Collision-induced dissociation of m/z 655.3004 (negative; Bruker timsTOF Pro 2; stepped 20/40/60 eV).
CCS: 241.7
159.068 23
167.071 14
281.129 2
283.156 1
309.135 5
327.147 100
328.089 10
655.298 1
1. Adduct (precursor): [2M-H]-
2. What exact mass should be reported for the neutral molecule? 328.1535
3. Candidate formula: C17H20N4O3
4. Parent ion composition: C34H39N8O6-
5. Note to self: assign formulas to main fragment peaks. 327.147 C17H19N4O3-; 309.135 C17H17N4O2-; 167.071 C9H11O3-; 159.068 C8H7N4-
6. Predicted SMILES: O=C(CC1(C(=O)O)CCCCC1)Nc1cccc(-n2ccnn2)c1
